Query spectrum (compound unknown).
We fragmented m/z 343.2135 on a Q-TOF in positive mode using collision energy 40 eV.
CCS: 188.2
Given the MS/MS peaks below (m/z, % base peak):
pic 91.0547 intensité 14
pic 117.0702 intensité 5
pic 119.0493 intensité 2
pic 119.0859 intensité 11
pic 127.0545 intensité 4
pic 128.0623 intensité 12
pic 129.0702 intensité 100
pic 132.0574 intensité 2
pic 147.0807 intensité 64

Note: [M+H]+ assumed; M = 343.2135 - 1.0073 = 342.2062 Da.
Within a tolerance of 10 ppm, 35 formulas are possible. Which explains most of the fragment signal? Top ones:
C19H26N4O2 +1.9 ppm, 100%
C9H24F2N10O2 +3.1 ppm, 80%
C12H23FN10O +6.4 ppm, 98%
Chosen: C19H26N4O2. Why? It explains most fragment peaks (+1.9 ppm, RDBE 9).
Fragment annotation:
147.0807 C10H11O+, loss of C9H16N4O
129.0702 C10H9+, loss of C9H18N4O2
128.0623 C10H8+, loss of C9H19N4O2
127.0545 C10H7+, loss of C9H20N4O2
119.0859 C9H11+, loss of C10H16N4O2
117.0702 C9H9+, loss of C10H18N4O2
91.0547 C7H7+, loss of C12H20N4O2; benzyl/tropylium
Rough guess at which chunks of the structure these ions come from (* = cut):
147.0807 *C(=O)c1ccccc1CCC
119.0859 *c1ccccc1CCC
117.0702 *c1ccccc1CCC
91.0547 *Cc1ccccc1*
Identified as CCCc1ccccc1C(=O)N1CCC(c2n[nH]c(=O)n2CC)CC1 (molecular formula C19H26N4O2).
Closely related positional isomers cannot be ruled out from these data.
